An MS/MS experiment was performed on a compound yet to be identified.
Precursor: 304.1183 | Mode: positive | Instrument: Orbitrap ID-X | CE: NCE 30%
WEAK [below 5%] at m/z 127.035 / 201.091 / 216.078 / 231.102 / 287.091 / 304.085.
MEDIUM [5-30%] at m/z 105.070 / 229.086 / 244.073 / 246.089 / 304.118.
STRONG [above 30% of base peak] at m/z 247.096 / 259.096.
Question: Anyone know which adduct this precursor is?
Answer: [M+H]+
Question: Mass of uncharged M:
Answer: 303.1107
Question: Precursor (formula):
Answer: C16H18NO5+
Question: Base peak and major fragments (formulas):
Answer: 259.096 C15H15O4+, 247.096 C14H15O4+, 244.073 C14H12O4+
Question: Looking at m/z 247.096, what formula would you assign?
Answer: C14H15O4+
Question: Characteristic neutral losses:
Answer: CH3NO (formamide (or NH3 + CO)) to 259.096
Question: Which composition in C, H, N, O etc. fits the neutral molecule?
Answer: C16H17NO5
Question: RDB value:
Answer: 9
Question: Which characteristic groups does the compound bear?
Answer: amide; methoxy; benzene ring
Question: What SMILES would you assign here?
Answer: COc1ccc2c3c(c(=O)oc2c1OCC(N)=O)CCCC3
